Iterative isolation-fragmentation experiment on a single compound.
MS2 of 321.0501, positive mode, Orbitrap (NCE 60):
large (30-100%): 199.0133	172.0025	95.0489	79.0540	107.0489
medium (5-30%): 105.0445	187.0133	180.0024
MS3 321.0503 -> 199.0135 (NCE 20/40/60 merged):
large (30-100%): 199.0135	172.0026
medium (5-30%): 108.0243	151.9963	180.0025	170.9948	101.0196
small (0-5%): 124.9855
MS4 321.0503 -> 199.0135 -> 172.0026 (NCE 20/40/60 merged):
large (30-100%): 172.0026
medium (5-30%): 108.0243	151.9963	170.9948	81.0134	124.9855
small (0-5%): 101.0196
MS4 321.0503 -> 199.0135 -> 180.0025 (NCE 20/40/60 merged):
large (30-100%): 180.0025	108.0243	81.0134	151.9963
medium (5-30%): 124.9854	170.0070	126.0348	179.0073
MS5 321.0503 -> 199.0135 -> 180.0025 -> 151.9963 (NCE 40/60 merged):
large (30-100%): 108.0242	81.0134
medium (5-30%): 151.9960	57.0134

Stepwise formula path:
C15H11F2N2O2S+ -(C7H6O2)-> C8H5F2N2S+ -(CHN)-> C7H4F2NS+
ADDUCT: [M+H]+
FORMULA: C15H10F2N2O2S
SMILES: O=C(COc1ccccc1)Nc1nc2c(F)cc(F)cc2s1
